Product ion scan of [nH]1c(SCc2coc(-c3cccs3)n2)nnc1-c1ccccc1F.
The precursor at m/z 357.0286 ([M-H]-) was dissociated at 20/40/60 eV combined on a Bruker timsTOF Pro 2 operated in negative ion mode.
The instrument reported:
```text
165.0062		34
193.0117		63
273.0254		7
357.0289		100
```
